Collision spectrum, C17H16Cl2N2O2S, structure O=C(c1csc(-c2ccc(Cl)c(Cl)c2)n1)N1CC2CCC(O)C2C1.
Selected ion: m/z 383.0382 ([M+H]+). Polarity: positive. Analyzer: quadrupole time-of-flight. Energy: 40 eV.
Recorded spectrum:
183.972/3|227.944/9 <C9H4Cl2NS+>|255.939/100 <C10H4Cl2NOS+>|273.950/12|365.029/6 <C17H15Cl2N2OS+>
Collision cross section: 189.4
